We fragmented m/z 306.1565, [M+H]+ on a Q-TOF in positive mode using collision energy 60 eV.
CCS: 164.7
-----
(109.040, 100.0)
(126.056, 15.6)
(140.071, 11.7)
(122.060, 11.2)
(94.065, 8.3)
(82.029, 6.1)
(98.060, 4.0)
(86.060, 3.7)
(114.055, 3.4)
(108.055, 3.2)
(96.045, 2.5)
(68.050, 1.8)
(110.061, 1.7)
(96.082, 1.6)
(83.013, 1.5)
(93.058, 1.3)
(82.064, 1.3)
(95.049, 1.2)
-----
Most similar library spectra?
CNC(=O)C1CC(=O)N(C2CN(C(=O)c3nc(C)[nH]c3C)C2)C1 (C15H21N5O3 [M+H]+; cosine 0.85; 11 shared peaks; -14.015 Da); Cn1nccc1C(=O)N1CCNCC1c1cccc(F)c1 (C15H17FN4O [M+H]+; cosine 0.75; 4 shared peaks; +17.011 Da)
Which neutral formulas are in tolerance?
C14H19N5O3 (+1.4 ppm), C11H20FN5O4 (-2.3 ppm), C11H23ClF3N3O (+3.4 ppm), C11H23N5O3S (-9.6 ppm); 18 CHNOPSFCl formulas within 10 ppm
Which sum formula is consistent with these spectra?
C14H19N5O3
What's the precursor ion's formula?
C14H20N5O3+
Determine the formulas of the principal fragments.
140.071 C7H10NO2+; 126.056 C6H8NO2+; 122.060 C7H8NO+; 109.040 C5H5N2O+; 94.065 C6H8N+
Q: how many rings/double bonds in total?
8
Which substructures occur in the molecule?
amide, lactam, pyrazole
Give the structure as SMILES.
CNC(=O)C1CC(=O)N(C2CN(C(=O)c3cn[nH]c3C)C2)C1
